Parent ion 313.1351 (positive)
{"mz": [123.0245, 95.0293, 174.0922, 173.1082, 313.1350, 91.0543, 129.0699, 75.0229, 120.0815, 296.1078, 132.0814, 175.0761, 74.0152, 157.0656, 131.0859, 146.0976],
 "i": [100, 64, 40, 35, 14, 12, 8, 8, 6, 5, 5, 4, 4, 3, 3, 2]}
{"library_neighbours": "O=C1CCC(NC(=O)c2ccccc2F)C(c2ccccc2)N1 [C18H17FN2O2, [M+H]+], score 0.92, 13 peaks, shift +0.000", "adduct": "[M+H]+", "candidate_formulas": "C18H17FN2O2 (+1.3 ppm), C12H19F3N2O4 (-6.0 ppm), C11H14F2N8O (+6.3 ppm), C10H22ClFN6S (-6.7 ppm); 40 CHNOPSFCl formulas within 10 ppm", "formula": "C18H17FN2O2", "smiles": "C1(c2ccccc2)NC(=O)CCC1NC(=O)c1cccc(F)c1", "instrument": "Bruker timsTOF Pro 2", "collision_energy": "20/40/60 eV combined", "ccs": "177.1"}
